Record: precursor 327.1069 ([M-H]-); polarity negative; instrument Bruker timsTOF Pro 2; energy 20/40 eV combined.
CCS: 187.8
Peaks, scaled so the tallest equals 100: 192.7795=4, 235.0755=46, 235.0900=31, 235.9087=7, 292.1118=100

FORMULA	C17H14F2N4O
SMILES	n1[nH]c(C)nc1-c1cccc(NC(=O)Cc2cc(F)ccc2F)c1
